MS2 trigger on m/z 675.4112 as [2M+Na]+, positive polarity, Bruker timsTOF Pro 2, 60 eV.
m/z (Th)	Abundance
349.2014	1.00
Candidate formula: C19H26N4O
Write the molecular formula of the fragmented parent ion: C38H52N8NaO2+
